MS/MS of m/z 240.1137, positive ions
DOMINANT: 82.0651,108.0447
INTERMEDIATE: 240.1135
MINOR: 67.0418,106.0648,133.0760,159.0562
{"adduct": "[M+H]+", "candidate_formulas": "C6H15ClFN7 (+1.1 ppm), C14H13N3O (+2.3 ppm), C8H15F2N3O3 (-7.2 ppm), C9H13F4N3 (+7.8 ppm); 10 CHNOPSFCl formulas within 10 ppm", "formula": "C14H13N3O", "fragments": "133.0760 C8H9N2+, 108.0447 C6H6NO+, 82.0651 C5H8N+", "rdbe": "10", "smiles": "Cc1[nH]ccc1C(=O)Nc1ccc(CC#N)cc1", "instrument": "Bruker timsTOF Pro 2", "collision_energy": "20 eV", "ccs": "161.2"}
